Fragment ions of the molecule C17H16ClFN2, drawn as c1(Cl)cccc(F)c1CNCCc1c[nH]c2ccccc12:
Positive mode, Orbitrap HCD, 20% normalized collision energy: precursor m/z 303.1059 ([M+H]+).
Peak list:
144.0804:999[C10H10N+] 172.0323:287[C8H8ClFN+] 132.0805:60[C9H10N+] 303.1062:43[C17H17ClFN2+] 143.0055:33[C7H5ClF+] 121.0881:22
